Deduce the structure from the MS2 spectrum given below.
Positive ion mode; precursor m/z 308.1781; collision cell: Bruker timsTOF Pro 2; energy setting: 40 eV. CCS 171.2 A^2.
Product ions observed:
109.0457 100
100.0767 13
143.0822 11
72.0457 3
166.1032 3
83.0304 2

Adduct [M+H]+ -> M = 308.1781 - 1.0073 = 307.1708 Da
Formula: C16H22FN3O2, +4.0 ppm, RDBE 7 (one of 19 candidates at 10 ppm).
With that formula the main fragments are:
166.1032 C10H13FN+, loss of C6H10N2O2
143.0822 C6H11N2O2+, loss of C10H12FN
109.0457 C7H6F+, loss of C9H17N3O2; fluorobenzyl
100.0767 C5H10NO+, loss of C11H13FN2O
72.0457 C3H6NO+, loss of C13H17FN2O
These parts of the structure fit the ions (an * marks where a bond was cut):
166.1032 *N(Cc1ccccc1F)C1CC1
143.0822 *C(=O)NCCC(=O)N(C)C
109.0457 *Cc1ccccc1F
100.0767 *CCC(=O)N(C)C
Result: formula C16H22FN3O2, SMILES N(CCC(=O)N(C)C)C(=O)N(Cc1ccccc1F)C1CC1
